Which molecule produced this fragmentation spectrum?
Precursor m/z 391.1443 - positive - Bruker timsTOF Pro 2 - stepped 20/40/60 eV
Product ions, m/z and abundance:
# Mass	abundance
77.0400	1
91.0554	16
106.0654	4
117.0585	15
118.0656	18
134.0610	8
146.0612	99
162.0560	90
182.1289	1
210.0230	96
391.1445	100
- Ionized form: [M+H]+
- PRECURSOR_FORMULA: C18H23N4O4S+
- Which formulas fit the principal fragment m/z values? 210.0230 C9H8NO3S+; 146.0612 C9H8NO+; 134.0610 C8H8NO+; 118.0656 C8H8N+; 117.0585 C8H7N+; 106.0654 C7H8N+; 91.0554 C7H7+
- Determine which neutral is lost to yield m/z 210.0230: C9H15N3O
- From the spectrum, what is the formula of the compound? C18H22N4O4S
- Suggested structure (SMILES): CN1C(=O)Cc2cc(S(=O)(=O)Nc3nnc(CC4CCCCC4)o3)ccc21
